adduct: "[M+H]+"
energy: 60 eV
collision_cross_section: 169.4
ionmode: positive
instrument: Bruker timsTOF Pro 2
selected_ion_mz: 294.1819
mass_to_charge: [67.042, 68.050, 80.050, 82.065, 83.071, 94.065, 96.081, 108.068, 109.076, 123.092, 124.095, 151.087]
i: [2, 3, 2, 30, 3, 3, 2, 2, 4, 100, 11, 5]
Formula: C15H23N3O3
Smiles: Cc1nn(C)c(C)c1CC(=O)N(CC(C)C(=O)O)C1CC1
Name: 3-[N-cyclopropyl-2-(1,3,5-trimethyl-1H-pyrazol-4-yl)acetamido]-2-methylpropanoic acid
